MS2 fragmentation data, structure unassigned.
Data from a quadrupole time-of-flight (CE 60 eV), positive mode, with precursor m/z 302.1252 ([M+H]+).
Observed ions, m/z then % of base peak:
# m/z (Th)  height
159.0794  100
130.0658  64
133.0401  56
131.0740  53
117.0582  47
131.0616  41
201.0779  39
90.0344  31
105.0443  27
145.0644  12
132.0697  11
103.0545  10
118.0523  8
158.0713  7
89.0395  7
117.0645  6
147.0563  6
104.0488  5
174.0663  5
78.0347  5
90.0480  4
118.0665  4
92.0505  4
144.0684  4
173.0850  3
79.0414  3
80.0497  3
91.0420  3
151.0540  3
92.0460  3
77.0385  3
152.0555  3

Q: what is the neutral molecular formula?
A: C14H15N5O3
Q: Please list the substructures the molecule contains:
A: carboxylic acid; urea; pyridine; pyrazole
Q: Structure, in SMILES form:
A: O=C(O)C1CN(C(=O)NCc2ccnc(-n3cccn3)c2)C1
